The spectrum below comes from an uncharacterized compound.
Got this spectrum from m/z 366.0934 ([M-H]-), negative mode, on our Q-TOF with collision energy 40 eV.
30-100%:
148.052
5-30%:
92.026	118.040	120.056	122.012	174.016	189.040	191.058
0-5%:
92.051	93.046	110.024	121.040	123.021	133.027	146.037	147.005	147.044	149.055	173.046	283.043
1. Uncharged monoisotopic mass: 367.1005
2. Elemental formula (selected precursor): C14H11F3N7O2-
3. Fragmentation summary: 189.040 C6H4F3N4-; 148.052 C7H6N3O-; 120.056 C6H6N3-
4. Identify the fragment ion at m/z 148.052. C7H6N3O-
5. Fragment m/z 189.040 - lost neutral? C8H7N3O2
6. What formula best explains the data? C14H12F3N7O2
7. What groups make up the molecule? lactam, pyrazole, trifluoromethyl
8. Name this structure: 4-{3-[1-methyl-3-(trifluoromethyl)-1H-pyrazol-4-yl]-1,2,4-oxadiazol-5-yl}-1-(1H-pyrazol-4-yl)pyrrolidin-2-one
9. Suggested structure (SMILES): c1(N2CC(c3nc(-c4cn(C)nc4C(F)(F)F)no3)CC2=O)cn[nH]c1
